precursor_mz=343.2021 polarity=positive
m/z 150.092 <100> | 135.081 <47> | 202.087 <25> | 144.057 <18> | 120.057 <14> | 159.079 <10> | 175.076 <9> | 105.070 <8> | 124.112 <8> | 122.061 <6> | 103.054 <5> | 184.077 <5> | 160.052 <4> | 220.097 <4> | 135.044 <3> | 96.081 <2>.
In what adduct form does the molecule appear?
[M+H]+
What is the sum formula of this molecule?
C20H26N2O3
MS2 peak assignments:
202.087 C12H12NO2+; 150.092 C9H12NO+; 144.057 C10H8O+; 135.081 C9H11O+; 120.057 C8H8O+
Top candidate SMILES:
CCn1c(C)cc(C(=O)N2CC(O)CC2c2cccc(OC)c2)c1C
MS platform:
Bruker timsTOF Pro 2
Collision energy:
40 eV
CCS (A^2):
185.3
